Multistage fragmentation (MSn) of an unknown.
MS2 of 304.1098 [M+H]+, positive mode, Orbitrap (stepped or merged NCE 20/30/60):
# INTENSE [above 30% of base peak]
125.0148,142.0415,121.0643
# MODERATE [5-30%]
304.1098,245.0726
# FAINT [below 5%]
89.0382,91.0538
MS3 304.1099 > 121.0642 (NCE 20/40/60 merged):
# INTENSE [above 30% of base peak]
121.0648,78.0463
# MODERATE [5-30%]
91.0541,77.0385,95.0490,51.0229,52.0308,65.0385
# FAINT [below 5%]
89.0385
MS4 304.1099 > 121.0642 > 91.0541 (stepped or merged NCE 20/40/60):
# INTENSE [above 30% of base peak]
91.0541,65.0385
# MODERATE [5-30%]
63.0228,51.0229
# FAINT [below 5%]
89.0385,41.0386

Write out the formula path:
C17H19ClNO2+ -(C9H10ClNO)-> C8H9O+ -(CH2O)-> C7H7+
Candidate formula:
C17H18ClNO2
What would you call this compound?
N-(2-chlorobenzyl)-3-(4-methoxyphenyl)propanamide
Structure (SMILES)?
c1cc(CCC(=O)NCc2ccccc2Cl)ccc1OC
